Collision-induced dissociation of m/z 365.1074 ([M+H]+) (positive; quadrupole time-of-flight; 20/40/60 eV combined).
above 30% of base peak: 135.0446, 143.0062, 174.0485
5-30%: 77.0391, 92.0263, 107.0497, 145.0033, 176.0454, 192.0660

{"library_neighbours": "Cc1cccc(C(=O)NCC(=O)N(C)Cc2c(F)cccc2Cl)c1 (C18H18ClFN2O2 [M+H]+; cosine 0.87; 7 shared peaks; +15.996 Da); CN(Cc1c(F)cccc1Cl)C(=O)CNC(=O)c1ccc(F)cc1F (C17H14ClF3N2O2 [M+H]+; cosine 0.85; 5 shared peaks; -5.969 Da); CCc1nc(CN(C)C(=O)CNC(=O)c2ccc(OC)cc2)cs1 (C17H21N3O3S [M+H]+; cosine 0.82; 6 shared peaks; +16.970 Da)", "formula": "C18H18ClFN2O3", "fragments": "192.0660 C10H10NO3+, 174.0485 C8H10ClFN+, 143.0062 C7H5ClF+, 135.0446 C8H7O2+, 77.0391 C6H5+", "diagnostic_ions": "135.0446 = methylenedioxybenzyl or methoxybenzoyl, 77.0391 = phenyl", "groups": "amide, methoxy, benzene ring, aryl fluoride, aryl chloride", "smiles": "COc1ccc(C(=O)NCC(=O)N(C)Cc2c(F)cccc2Cl)cc1"}
